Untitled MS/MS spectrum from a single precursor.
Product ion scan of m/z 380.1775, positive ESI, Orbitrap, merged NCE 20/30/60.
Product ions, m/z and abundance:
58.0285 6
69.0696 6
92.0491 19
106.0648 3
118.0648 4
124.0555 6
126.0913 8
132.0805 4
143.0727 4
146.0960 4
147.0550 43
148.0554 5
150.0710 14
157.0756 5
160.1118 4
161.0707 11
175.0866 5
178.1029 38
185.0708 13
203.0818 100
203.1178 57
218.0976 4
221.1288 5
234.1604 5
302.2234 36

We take [M+H]+, so the intact neutral weighs 380.1775 - 1.0073 = 379.1702 Da.
Mass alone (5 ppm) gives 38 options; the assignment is C22H22FN3O2, error +1.6 ppm, RDBE 13.
Observed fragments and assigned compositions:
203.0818 C11H11N2O2+, loss of C11H12FN
185.0708 C11H9N2O+, loss of C11H14FNO
178.1029 C11H13FN+, loss of C11H10N2O2
161.0707 C9H9N2O+, loss of C13H14FNO
150.0710 C9H9FN+, loss of C13H14N2O2
147.0550 C8H7N2O+, loss of C14H16FNO
92.0491 C6H6N+, loss of C16H17FN2O2
Interpreted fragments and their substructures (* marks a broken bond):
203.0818 *C(=O)CCCc1ccc2[nH]c(=O)[nH]c2c1
178.1029 *N1CC2(CCC2)c2c(F)cccc21
161.0707 *CCc1ccc2[nH]c(=O)[nH]c2c1
147.0550 *Cc1ccc2[nH]c(=O)[nH]c2c1
Formula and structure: C22H22FN3O2; c1(F)cccc2c1C1(CCC1)CN2C(=O)CCCc1ccc2[nH]c(=O)[nH]c2c1
